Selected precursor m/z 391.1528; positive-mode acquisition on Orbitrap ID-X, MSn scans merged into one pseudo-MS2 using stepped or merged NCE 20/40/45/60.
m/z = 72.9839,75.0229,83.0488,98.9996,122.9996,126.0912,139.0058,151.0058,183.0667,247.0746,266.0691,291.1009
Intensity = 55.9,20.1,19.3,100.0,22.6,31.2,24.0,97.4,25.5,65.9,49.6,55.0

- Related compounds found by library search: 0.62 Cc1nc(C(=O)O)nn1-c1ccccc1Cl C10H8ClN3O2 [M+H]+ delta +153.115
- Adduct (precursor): [M+H]+
- Provide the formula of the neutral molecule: C19H23ClN4O3
- Write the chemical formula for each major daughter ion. 291.1009 C14H16ClN4O+, 247.0746 C12H12ClN4+, 126.0912 C7H12NO+, 83.0488 C5H7O+, 75.0229 C6H3+
- Write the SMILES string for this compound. c1cccc(Cl)c1-n1nc(C(=O)N2CCOCC23CCOC3)nc1CCC
